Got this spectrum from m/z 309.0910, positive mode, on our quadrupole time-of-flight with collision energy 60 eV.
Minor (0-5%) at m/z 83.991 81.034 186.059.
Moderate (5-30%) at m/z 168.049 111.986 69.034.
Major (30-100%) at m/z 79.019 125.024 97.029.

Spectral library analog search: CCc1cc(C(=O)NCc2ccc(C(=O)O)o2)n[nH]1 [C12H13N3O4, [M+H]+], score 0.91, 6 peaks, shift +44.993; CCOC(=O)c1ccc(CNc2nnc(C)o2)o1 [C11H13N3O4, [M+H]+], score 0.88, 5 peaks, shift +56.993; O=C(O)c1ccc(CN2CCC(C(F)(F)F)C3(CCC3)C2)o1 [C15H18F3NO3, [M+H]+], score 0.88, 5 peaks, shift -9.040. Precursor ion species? [M+H]+. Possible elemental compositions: C14H16N2O4S (+2.1 ppm), C13H21ClO4S (-3.8 ppm), C7H11ClF2N10 (+4.1 ppm), C9H16F4N2O3S (+6.3 ppm), C13H19Cl2FN2O (-6.9 ppm); 62 CHNOPSFCl formulas within 10 ppm. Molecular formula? C14H16N2O4S. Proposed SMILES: CC(C)(C)c1nc(C(=O)NCc2ccc(C(=O)O)o2)cs1.
